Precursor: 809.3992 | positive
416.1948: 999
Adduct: [2M+Na]+
Formula: C23H27N3O3
Instrument: Bruker timsTOF Pro 2
Collision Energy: stepped 20/40/60 eV
Ccs: 280.4
